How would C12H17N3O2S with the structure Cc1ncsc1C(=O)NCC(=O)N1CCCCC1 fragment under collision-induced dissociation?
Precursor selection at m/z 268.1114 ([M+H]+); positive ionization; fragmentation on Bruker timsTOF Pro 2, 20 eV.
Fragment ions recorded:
S (above 30% of base peak): 183.0301; 126.0022 [C5H4NOS+]; 86.0972 [C5H12N+]
